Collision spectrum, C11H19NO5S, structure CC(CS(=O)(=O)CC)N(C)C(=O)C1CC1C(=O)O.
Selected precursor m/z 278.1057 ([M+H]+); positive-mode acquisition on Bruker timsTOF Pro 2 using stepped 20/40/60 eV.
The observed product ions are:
166.090; 100 C6H16NO2S+ | 260.096; 66 C11H18NO4S+ | 184.097; 44 C9H14NO3+ | 113.024; 35 C5H5O3+ | 126.056; 21 C6H8NO2+ | 135.048; 11 C5H11O2S+ | 85.029; 8 C4H5O2+ | 109.032; 6 C3H9O2S+ | 72.082; 6 C4H10N+ | 79.022; 6 C2H7OS+ | 81.001; 4 CH5O2S+ | 77.006; 4 C2H5OS+ | 278.107; 4 C11H20NO5S+ | 95.014; 4 C5H3O2+ | 140.107; 3 C8H14NO+ | 124.077; 3 C7H10NO+
